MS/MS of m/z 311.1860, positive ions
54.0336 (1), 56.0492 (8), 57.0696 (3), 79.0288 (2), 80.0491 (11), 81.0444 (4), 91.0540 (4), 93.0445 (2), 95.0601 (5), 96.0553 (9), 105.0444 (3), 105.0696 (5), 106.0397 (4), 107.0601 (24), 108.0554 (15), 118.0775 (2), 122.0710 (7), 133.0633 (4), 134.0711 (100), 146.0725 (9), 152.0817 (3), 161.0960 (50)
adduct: [M+H]+
neutral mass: 310.1794
formula: C18H22N4O
diagnostic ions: 57.0696 = butyl cation
smiles: CC(C)(C)c1ccc(C(=O)N2CC(Nc3ccncn3)C2)cc1
instrument: Orbitrap ID-X
collision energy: NCE 60
